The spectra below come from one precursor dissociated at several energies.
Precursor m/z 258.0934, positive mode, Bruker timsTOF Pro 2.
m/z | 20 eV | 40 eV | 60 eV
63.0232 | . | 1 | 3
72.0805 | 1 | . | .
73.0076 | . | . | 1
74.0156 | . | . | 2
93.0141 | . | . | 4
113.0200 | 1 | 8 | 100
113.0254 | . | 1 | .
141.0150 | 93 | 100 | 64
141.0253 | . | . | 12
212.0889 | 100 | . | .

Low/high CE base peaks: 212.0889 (C11H12F2NO+) / 113.0200 (C6H3F2+).
Adduct	[M+H]+
Fragments	212.0889 C11H12F2NO+; 141.0150 C7H3F2O+; 113.0200 C6H3F2+
Formula	C12H13F2NO3
Smiles	CC(C)C(NC(=O)c1c(F)cccc1F)C(=O)O
